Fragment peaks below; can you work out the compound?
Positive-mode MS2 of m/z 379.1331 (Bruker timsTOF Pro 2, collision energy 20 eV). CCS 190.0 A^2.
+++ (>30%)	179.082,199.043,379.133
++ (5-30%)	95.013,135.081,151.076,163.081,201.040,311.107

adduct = [M+H]+
formula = C18H22N2O5S
smiles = CCc1cc(S(=O)(=O)N2CCN(C(=O)c3ccco3)CC2)ccc1OC
